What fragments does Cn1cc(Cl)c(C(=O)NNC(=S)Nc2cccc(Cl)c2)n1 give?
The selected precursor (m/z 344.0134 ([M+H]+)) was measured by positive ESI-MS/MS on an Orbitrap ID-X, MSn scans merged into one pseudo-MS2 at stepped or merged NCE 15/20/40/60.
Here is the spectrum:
42.0338 13
52.0181 6
60.9838 5
73.9790 16
80.0367 13
87.9947 9
143.0005 100
157.0274 4
161.0111 29
175.0380 47
216.9944 10
344.0129 3
